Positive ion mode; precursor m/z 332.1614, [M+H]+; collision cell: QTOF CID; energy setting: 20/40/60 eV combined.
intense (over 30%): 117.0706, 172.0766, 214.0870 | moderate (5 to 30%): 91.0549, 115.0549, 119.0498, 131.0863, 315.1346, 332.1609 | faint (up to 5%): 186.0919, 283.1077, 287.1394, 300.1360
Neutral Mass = 331.1532
Fragments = 315.1346 C17H19N2O4+; 214.0870 C13H12NO2+; 172.0766 C11H10NO+
Neutral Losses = H3N (ammonia) to 315.1346
Formula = C17H21N3O4
Rdbe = 9
Groups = amide; methoxy; benzene ring
Smiles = COCC(NC(=O)CCc1ncc(-c2ccc(C)cc2)o1)C(N)=O
